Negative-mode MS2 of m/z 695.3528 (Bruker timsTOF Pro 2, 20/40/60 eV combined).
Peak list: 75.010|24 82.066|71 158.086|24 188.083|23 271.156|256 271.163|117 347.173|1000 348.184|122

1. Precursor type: [2M-H]-
2. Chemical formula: C17H24N4O4
3. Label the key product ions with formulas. 347.173 C17H23N4O4-; 271.156 C15H19N4O-; 82.066 C5H8N-
4. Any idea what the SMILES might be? COCC1(C(=O)O)CCCN1C(=O)C1CCN(c2cnccn2)CC1
